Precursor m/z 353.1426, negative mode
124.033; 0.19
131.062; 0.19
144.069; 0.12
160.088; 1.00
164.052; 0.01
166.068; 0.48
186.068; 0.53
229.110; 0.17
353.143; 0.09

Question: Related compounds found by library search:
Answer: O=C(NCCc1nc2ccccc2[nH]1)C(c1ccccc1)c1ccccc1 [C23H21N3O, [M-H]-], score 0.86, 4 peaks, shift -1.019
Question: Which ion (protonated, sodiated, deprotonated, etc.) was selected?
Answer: [M-H]-
Question: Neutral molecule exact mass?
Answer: 354.1492
Question: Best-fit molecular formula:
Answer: C19H19FN4O2
Question: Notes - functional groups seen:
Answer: urea, benzene ring, imidazole, aryl fluoride
Question: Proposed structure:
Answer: Cc1cccc2[nH]c(CNC(=O)N3CCOc4cc(F)ccc4C3)nc12
Question: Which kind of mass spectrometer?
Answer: Bruker timsTOF Pro 2
Question: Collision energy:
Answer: stepped 20/40/60 eV
Question: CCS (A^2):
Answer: 185.0
